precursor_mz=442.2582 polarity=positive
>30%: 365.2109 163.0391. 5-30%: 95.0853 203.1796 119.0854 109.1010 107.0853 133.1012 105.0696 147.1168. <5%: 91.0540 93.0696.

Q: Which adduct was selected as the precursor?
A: [M+NH4]+
Q: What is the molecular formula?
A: C26H32O5
Q: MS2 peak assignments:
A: 365.2109 C24H29O3+; 203.1796 C15H23+; 163.0391 C9H7O3+; 119.0854 C9H11+; 95.0853 C7H11+
Q: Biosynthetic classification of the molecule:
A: Shikimates and Phenylpropanoids; Coumarins; Simple coumarins
Q: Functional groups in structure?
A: ester; benzene ring
Q: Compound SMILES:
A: C=C1CCC2C(C)(C)C(OC(C)=O)CCC2(C)C1COc1ccc2ccc(=O)oc2c1
Q: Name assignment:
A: Coumarin, 7-((decahydro-6-hydroxy-5,5,8a-trimethyl-2-methylene-1-naphthyl)methoxy)-, acetate
Q: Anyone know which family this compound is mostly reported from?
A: Apiaceae
Q: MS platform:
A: Orbitrap ID-X
Q: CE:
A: NCE 15/20/60 merged
